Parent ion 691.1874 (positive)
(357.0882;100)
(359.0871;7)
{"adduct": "[2M+Na]+", "formula": "C16H18N2O4S", "instrument": "Bruker timsTOF Pro 2", "collision_energy": "20 eV", "ccs": "250.5"}
